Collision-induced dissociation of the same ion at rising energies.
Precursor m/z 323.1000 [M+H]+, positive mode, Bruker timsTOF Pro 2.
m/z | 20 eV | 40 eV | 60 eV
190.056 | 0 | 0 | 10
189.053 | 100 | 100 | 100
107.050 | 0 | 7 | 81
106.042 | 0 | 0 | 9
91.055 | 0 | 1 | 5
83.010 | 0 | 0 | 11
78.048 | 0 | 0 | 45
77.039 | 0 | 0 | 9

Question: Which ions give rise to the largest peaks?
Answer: 189.053 C9H8F3O+, 83.010 C2H2F3+
Question: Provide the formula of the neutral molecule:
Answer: C16H13F3N2O2
Question: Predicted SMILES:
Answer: Cc1ccn(Cc2ccc(OCC(F)(F)F)cc2)c(=O)c1C#N
